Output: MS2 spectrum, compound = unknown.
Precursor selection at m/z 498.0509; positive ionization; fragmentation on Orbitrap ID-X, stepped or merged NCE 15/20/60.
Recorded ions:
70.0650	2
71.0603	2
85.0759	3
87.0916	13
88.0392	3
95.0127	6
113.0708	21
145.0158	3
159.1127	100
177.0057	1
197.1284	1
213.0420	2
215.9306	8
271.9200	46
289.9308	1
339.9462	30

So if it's [M+H]+, the molecule itself is 498.0509 - 1.0073 = 497.0436 Da.
Allowing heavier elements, C19H20IN3O5 fits at -2.3 ppm (RDBE 11).
Working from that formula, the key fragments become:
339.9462 C12H7INO3+, loss of C7H14N2O2
271.9200 C8H3INO2+, loss of C11H18N2O3
215.9306 C6H3IN+, loss of C13H18N2O5
159.1127 C7H15N2O2+, loss of C12H6INO3
113.0708 C5H9N2O+, loss of C14H12INO4
95.0127 C5H3O2+, loss of C14H18IN3O3
87.0916 C4H11N2+, loss of C15H10INO5
Portions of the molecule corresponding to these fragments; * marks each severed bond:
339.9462 *C(=O)c1cc(I)ccc1NC(=O)c1ccco1
271.9200 *C(=O)Nc1ccc(I)cc1C(*)=O
215.9306 *Nc1ccc(I)cc1*
159.1127 *N1CCN(C(=O)OCC)CC1
Taken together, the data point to CCOC(=O)N1CCN(C(=O)c2cc(I)ccc2NC(=O)c2ccco2)CC1 (C19H20IN3O5).
